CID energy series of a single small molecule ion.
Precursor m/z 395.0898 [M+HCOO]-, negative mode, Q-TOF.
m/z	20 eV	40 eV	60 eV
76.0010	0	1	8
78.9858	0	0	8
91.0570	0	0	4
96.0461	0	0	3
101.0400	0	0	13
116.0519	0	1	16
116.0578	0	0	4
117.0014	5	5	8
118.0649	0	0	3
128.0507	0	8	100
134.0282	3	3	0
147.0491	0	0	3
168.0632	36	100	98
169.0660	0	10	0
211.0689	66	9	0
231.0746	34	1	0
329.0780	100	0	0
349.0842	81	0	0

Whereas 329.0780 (C14H15F2N2O3S-) is the most intense fragment under gentle conditions, 128.0507 (C9H6N-) prevails under harsh ones.
1. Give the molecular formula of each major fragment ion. 349.0842 C14H16F3N2O3S-; 329.0780 C14H15F2N2O3S-; 231.0746 C10H10F3N2O-; 211.0689 C10H9F2N2O-; 168.0632 C9H8F2N-; 128.0507 C9H6N-; 101.0400 C8H5-
2. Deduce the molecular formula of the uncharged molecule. C14H17F3N2O3S
3. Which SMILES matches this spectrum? O=C(NC1CCS(=O)(=O)C1)NC(Cc1ccccc1)C(F)(F)F
4. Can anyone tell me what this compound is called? 3-(1,1-dioxo-1lambda6-thiolan-3-yl)-1-(1,1,1-trifluoro-3-phenylpropan-2-yl)urea
